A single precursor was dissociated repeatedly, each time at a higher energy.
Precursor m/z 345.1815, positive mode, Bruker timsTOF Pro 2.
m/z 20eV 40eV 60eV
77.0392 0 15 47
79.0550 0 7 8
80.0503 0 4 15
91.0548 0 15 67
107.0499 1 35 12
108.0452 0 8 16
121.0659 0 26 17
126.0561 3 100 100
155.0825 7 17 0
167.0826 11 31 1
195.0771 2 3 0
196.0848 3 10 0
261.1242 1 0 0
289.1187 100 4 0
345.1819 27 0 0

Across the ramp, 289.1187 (C15H17N2O4+) is the base peak at the low end and 126.0561 (C6H8NO2+) at the high end.
Q: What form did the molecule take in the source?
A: [M+H]+
Q: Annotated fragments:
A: 289.1187 C15H17N2O4+; 196.0848 C9H12N2O3+; 167.0826 C8H11N2O2+; 155.0825 C7H11N2O2+; 126.0561 C6H8NO2+; 121.0659 C8H9O+; 108.0452 C6H6NO+; 107.0499 C7H7O+
Q: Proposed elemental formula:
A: C19H24N2O4
Q: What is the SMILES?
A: CCC(C)c1ccccc1OCC(=O)N1CC(c2cc(CO)on2)C1
